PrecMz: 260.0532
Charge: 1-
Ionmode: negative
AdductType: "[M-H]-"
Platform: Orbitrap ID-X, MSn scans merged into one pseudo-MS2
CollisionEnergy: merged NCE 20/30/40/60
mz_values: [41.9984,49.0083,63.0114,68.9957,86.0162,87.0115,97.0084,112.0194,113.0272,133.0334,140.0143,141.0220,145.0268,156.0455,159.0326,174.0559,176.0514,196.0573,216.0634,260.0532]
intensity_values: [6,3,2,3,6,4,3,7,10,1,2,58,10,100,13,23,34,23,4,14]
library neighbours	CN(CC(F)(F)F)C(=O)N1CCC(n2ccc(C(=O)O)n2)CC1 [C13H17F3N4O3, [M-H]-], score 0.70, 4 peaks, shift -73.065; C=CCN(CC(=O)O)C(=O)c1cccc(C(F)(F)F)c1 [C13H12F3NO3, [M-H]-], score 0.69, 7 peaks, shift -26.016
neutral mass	261.0613
candidate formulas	C9H15N3O2S2 (-0.4 ppm), C11H10F3NO3 (-3.1 ppm), C6H13F2N3O4S (+3.8 ppm), C6H16FN3O3S2 (-4.7 ppm); 17 CHNOPSFCl formulas within 5 ppm
formula	C11H10F3NO3
precursor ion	C11H9F3NO3-
fragments	196.0573 C10H8F2NO-; 176.0514 C10H7FNO-; 174.0559 C10H8NO2-; 159.0326 C9H5NO2-; 156.0455 C10H6NO-; 145.0268 C7H4F3-; 113.0272 C8H3N-; 112.0194 C8H2N-
smiles	CN(CC(=O)O)C(=O)c1cccc(C(F)(F)F)c1
